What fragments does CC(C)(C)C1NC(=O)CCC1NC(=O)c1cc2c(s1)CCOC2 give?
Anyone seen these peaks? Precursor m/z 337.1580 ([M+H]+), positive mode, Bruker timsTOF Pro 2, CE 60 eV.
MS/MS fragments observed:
Ion m/z	Height	Ion
109.0111	43	C6H5S+
137.0060	100	C7H5OS+
167.0164	23	C8H7O2S+
